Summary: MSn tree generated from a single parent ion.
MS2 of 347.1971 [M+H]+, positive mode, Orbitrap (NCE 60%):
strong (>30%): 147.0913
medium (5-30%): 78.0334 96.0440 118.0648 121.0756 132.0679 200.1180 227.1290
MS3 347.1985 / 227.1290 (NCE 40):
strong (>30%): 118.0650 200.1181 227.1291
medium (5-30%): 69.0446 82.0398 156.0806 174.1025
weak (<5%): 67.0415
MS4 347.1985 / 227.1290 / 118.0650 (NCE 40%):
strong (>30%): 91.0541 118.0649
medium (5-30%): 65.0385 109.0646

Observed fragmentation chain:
C20H23N6+, minus C7H8N2 gives C13H15N4+, minus C5H7N3 gives C8H8N+
Give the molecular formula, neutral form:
C20H22N6
Output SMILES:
Cc1cccc(-c2nnc(C)c(N3CCN(c4ccccn4)CC3)n2)c1
Can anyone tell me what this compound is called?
6-METHYL-3-(3-METHYLPHENYL)-5-[4-(PYRIDIN-2-YL)PIPERAZIN-1-YL]-1,2,4-TRIAZINE
